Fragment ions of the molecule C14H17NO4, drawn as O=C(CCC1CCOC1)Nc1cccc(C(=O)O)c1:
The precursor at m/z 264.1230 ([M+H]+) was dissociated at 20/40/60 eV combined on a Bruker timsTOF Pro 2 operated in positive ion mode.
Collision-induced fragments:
65.039 <6%>
77.038 <9%>
79.054 <14%>
80.049 <4%>
81.070 <36%>
83.049 <100%>
90.034 <7%>
92.050 <10%>
94.065 <3%>
109.065 <19%>
120.045 <50%>
121.029 <15%>
127.076 <29%>
136.039 <26%>
138.055 <14%>
164.034 <17%>
234.111 <3%>
246.110 <5%>
264.122 <7%>
CCS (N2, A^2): 162.8
